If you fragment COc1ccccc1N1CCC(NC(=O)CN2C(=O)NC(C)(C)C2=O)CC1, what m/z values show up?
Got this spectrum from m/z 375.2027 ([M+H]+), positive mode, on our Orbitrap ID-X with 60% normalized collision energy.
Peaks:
strong (>30%): 55.0540 121.0519 134.0598 136.0753 162.0909 174.0912 190.1225
medium (5-30%): 113.0709 141.0654
